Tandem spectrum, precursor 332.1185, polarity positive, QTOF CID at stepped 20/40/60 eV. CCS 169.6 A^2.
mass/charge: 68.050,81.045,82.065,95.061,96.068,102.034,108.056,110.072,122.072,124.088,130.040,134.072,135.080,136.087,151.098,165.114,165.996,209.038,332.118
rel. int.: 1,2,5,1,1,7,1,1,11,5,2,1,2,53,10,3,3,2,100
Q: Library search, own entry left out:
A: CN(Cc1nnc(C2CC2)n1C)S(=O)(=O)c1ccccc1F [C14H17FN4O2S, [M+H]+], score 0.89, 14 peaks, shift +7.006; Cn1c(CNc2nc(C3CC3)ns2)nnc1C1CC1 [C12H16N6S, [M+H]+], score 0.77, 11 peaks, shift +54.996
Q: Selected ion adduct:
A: [M+H]+
Q: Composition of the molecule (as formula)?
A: C15H17N5O2S
Q: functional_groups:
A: nitrile; sulfonamide; benzene ring
Q: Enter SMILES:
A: CN(Cc1nnc(C2CC2)n1C)S(=O)(=O)c1ccccc1C#N
Q: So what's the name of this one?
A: 2-cyano-N-[(5-cyclopropyl-4-methyl-4H-1,2,4-triazol-3-yl)methyl]-N-methylbenzene-1-sulfonamide
